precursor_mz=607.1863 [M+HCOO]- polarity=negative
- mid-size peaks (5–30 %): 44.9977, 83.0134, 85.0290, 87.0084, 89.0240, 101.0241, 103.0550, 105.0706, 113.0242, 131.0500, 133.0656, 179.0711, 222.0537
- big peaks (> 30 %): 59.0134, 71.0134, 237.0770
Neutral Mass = 562.1898
Formula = C24H34O15
Precursor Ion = C25H35O17-
Diagnostic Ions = 113.0242 = hexuronic-acid or hexose ring fragment; 59.0134 = acetate or sugar cross-ring ion
Class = Cinnamic acids and derivatives
Smiles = COc1cc(C=CC(=O)OC2C(O)C(CO)OC2(CO)OC2OC(CO)C(O)C(O)C2O)cc(OC)c1OC
Name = Glomeratose A
Instrument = Orbitrap ID-X
Collision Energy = NCE 60
